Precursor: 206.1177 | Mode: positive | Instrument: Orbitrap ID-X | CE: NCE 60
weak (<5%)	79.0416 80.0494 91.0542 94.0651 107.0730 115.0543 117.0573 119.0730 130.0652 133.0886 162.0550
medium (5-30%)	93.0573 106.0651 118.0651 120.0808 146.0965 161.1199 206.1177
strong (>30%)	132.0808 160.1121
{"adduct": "[M+H]+", "neutral_mass": "205.1103", "precursor_ion": "C12H16NO2+", "fragments": "161.1199 C11H15N+, 160.1121 C11H14N+, 146.0965 C10H12N+, 132.0808 C9H10N+, 120.0808 C8H10N+, 118.0651 C8H8N+, 106.0651 C7H8N+, 93.0573 C6H7N+", "neutral_losses": "CH2O2 (formic acid (or H2O + CO)) to 160.1121, C3H6O2 (C3H6O2 (methyl acetate or propionic acid)) to 132.0808, C4H8O2 (C4H8O2) to 118.0651", "formula": "C12H15NO2", "rdbe": "6", "groups": "carboxylic acid, pyridine", "smiles": "O=C(O)C1(c2cccnc2)CCCCC1"}
